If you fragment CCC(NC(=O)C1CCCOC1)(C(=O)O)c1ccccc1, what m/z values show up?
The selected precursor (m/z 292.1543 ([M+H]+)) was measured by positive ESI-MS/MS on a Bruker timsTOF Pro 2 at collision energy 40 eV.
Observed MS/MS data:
# mz,abundance
77.039,4
79.054,17
85.065,17
91.055,20
107.050,47
113.060,8
115.055,7
117.070,25
134.097,100
135.081,13
163.076,3
